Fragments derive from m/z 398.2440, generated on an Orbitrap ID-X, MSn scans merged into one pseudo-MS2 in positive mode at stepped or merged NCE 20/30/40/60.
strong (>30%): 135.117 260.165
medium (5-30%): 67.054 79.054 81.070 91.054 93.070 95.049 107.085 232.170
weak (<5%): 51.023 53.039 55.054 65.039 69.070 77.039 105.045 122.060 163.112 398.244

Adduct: [M+H]+
Neutral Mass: 397.2365
Precursor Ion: C23H32N3O3+
Fragments: 260.165 C16H22NO2+; 232.170 C15H22NO+; 135.117 C10H15+; 107.085 C8H11+; 95.049 C6H7O+; 93.070 C7H9+; 81.070 C6H9+; 79.054 C6H7+
Formula: C23H31N3O3
Smiles: COc1ccc(CNC(=O)C2CCCN2C(=O)C23CC4CC(CC(C4)C2)C3)cn1
